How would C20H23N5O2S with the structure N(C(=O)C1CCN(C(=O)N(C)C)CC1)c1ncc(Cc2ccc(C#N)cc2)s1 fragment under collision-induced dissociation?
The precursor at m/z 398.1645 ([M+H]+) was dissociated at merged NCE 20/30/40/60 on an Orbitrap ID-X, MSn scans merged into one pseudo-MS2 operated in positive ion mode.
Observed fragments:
m/z RelativeIntensity Annotation
353.106 8 C18H17N4O2S+
242.038 35 C12H8N3OS+
240.138 11
216.059 13 C11H10N3S+
183.113 7 C9H15N2O2+
155.118 5 C8H15N2O+
116.049 45 C8H6N+
112.076 100 C6H10NO+
110.060 4 C6H8NO+
94.065 20 C6H8N+
89.039 29 C7H5+
84.081 89 C5H10N+
72.044 31 C3H6NO+
68.049 4 C4H6N+
67.054 22 C5H7+
63.023 13 C5H3+
56.049 34 C3H6N+
55.054 43 C4H7+
42.034 8 C2H4N+
